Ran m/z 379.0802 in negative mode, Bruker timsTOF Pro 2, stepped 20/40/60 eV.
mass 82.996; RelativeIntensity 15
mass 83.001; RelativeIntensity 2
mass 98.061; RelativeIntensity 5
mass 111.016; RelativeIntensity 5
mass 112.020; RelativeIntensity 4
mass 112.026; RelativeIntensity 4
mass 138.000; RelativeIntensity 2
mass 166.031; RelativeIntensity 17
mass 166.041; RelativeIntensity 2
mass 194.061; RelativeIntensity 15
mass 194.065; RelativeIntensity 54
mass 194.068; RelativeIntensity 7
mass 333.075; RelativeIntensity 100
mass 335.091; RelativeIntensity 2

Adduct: [M+HCOO]-
Neutral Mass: 334.0810
Formula: C16H18N2O2S2
Smiles: O=C(NCc1ccsc1)C1(C(=O)NCc2ccsc2)CCC1
